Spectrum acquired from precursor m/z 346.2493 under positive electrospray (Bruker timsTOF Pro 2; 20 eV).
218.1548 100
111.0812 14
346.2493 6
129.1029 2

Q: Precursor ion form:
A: [M+H]+
Q: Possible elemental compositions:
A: C13H31N9S (-0.8 ppm), C20H31N3O2 (+1.1 ppm), C19H36ClNO2 (-4.2 ppm); 13 CHNOPSFCl formulas within 10 ppm
Q: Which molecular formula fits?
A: C20H31N3O2
Q: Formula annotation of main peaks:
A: 218.1548 C14H20NO+; 111.0812 C7H11O+
Q: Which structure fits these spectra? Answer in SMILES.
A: CC1(CNc2ccccc2CN2CCCC(C(N)=O)C2)CCOCC1
